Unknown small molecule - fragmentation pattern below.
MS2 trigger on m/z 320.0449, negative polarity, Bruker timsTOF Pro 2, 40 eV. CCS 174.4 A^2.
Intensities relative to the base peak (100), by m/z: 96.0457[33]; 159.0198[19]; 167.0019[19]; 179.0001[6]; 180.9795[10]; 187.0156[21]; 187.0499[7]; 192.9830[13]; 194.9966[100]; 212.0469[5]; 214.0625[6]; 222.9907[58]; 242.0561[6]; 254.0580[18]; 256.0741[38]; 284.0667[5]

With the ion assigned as [M-H]-, the free molecule has mass 320.0449 + 1.0073 = 321.0522.
formula_candidates=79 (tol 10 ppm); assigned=C14H12ClN3O4; error=+1.7 ppm; rdbe=10
The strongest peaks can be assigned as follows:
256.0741 C13H10N3O3-, loss of CHClO
254.0580 C13H8N3O3-, loss of CH3ClO
242.0561 C12H8N3O3-, loss of C2H3ClO
222.9907 C9H4ClN2O3-, loss of C5H7NO
194.9966 C8H4ClN2O2-, loss of C6H7NO2
187.0156 C9H3N2O3-, loss of C5H8ClNO
167.0019 C7H4ClN2O-, loss of C7H7NO3
159.0198 C8H3N2O2-, loss of C6H8ClNO2
96.0457 C5H6NO-, loss of C9H5ClN2O3
Putative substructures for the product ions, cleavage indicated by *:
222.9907 *C(=O)Nc1cc2c(cc1Cl)NC(=O)CO2
194.9966 *Nc1cc2c(cc1Cl)NC(=O)CO2
187.0156 *C(=O)Nc1cc2c(cc1*)NC(=O)CO2
159.0198 *Nc1cc2c(cc1*)NC(=O)CO2
Formula C14H12ClN3O4 - structure Cc1nc(C)c(C(=O)Nc2cc3c(cc2Cl)NC(=O)CO3)o1.
Remember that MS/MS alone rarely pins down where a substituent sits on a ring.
